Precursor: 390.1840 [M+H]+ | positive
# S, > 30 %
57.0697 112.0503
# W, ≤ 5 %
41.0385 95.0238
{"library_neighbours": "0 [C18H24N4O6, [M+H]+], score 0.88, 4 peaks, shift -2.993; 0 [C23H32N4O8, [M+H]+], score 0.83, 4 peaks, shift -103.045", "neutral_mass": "389.1762", "candidate_formulas": "C23H23F4N (+0.2 ppm), C17H25F2N3O5 (+1.3 ppm), C11H27N5O10 (+2.4 ppm), C14H32ClN3O5S (+4.1 ppm); 45 CHNOPSFCl formulas within 5 ppm", "formula": "C17H25F2N3O5", "precursor_ion": "C17H26F2N3O5+", "fragments": "112.0503 C4H6N3O+, 57.0697 C4H9+", "diagnostic_ions": "57.0697 = butyl cation", "smiles": "CCCC(CCC)C(=O)Nc1ccn(C2OC(CO)C(O)C2(F)F)c(=O)n1", "instrument": "Orbitrap ID-X", "collision_energy": "60% (normalized)"}
